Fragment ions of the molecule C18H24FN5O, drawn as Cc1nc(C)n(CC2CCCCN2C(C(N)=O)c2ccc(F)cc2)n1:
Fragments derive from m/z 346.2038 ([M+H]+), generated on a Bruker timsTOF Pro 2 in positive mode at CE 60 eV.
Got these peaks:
m/z (Th)	I	annotation
77.039	0.03	C6H5+
79.055	0.04	C6H7+
81.070	0.06	C6H9+
82.065	0.05	C5H8N+
97.045	0.33	C6H6F+
98.097	0.30	C6H12N+
109.045	0.07	C7H6F+
124.056	1.00	C7H7FN+
126.091	0.08	C7H12NO+
204.119	0.04	C13H15FN+
Ion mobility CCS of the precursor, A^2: 178.7
